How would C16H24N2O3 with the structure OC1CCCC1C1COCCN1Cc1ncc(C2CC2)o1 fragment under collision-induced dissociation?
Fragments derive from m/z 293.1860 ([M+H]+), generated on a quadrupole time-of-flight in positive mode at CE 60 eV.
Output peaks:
MINOR, 0-5%: 122.0603, 65.0388, 77.0390, 69.0342
INTERMEDIATE, 5-30%: 70.0657, 72.0812, 67.0546
DOMINANT, 30-100%: 100.0762
